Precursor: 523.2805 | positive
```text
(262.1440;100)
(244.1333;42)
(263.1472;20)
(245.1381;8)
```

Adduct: [2M+H]+
Neutral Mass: 261.1365
Formula: C15H19NO3
Fragments: 262.1440 C15H20NO3+; 244.1333 C15H18NO2+
Groups: carboxylic acid, amide
Smiles: O=C(NC1CC2(C(=O)O)CC12)C1C2C3CCC(C3)C12
Instrument: Bruker timsTOF Pro 2
Collision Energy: 20 eV
Ccs: 231.4
